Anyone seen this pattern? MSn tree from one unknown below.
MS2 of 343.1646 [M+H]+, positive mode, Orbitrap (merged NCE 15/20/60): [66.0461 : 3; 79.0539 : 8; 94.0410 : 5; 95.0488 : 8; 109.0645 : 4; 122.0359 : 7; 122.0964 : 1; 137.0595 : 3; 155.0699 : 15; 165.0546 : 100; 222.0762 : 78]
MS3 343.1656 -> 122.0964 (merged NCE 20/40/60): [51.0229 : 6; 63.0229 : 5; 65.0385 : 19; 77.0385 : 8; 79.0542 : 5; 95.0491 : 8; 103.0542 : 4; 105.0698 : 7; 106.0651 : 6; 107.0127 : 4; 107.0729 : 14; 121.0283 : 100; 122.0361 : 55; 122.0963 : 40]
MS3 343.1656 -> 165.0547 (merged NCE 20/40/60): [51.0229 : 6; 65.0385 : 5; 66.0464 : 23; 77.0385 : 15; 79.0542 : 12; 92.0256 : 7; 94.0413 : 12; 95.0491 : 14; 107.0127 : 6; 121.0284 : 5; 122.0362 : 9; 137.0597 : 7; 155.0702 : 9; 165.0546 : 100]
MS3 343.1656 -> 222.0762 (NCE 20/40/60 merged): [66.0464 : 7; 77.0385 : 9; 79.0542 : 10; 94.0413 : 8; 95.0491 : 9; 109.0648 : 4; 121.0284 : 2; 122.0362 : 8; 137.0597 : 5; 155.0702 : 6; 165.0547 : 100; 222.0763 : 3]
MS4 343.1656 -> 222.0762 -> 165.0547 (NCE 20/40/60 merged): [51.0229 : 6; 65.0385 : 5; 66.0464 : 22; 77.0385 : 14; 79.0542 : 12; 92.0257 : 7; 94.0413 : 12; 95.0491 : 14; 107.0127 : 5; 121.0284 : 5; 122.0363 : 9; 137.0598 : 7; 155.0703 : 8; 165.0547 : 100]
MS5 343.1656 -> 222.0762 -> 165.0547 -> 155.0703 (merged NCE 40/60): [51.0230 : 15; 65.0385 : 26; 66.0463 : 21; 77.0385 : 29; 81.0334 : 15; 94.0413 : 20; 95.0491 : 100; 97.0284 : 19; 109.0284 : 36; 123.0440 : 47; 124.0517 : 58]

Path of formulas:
C19H23N2O4+ -(C11H11NO4)-> C8H12N+
C19H23N2O4+ -(C10H14N2O)-> C9H9O3+
C19H23N2O4+ -(C8H11N)-> C11H12NO4+ -(C2H3NO)-> C9H9O3+
formula: C19H22N2O4
smiles: COc1ccc(C(=O)NCC(=O)Nc2cc(C)cc(C)c2)cc1OC
